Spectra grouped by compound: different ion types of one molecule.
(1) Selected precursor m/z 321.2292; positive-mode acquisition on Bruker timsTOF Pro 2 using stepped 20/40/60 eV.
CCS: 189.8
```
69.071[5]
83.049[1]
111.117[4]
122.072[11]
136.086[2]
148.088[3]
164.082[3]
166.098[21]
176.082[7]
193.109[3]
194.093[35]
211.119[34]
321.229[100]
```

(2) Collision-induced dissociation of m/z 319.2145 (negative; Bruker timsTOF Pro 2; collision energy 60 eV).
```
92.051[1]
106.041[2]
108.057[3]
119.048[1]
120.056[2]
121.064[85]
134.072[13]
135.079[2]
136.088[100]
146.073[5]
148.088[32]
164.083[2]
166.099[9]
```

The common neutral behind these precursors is 320.2219 from 321.2292 as [M+H]+; 320.2218 from 319.2145 as [M-H]-.
Question: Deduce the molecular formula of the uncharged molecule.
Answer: C17H28N4O2
Question: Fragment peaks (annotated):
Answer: from the [M+H]+ precursor, 211.119 C9H15N4O2+, 194.093 C9H12N3O2+, 176.082 C9H10N3O+, 166.098 C8H12N3O+, 122.072 C6H8N3+
Question: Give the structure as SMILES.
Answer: CC1(C)CCCCC1NC(=O)Cc1nnc(C2CCOCC2)[nH]1
Question: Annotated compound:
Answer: N-(2,2-dimethylcyclohexyl)-2-[5-(oxan-4-yl)-4H-1,2,4-triazol-3-yl]acetamide
